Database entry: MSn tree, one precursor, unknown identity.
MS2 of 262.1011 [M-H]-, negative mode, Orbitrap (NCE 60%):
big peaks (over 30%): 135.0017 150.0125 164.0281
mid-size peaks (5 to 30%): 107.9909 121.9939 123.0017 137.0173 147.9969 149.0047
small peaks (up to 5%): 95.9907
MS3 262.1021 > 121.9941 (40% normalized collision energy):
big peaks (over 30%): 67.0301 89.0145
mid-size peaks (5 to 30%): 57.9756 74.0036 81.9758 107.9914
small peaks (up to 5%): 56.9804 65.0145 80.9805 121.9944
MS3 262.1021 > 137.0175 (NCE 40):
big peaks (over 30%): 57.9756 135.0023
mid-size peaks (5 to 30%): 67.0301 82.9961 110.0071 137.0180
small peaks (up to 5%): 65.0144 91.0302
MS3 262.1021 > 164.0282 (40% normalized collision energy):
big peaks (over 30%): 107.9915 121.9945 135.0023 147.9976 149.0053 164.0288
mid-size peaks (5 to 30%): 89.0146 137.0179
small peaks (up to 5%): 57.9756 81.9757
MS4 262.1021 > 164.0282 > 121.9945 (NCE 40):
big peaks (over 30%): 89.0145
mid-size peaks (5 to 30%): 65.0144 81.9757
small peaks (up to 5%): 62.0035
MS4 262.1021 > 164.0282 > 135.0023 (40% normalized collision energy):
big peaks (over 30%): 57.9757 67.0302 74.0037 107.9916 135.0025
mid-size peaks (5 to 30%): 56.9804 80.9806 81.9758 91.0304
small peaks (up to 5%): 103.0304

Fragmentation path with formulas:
C13H16N3OS- -(C7H11NO)-> C6H5N2S-
C13H16N3OS- -(C6H10O)-> C7H6N3S- -(C2H4N)-> C5H2N2S-
C13H16N3OS- -(C6H10O)-> C7H6N3S- -(CH3N)-> C6H3N2S-
Q: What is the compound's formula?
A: C13H17N3OS
Q: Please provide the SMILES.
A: OC1(CNc2ncnc3sccc23)CCCCC1
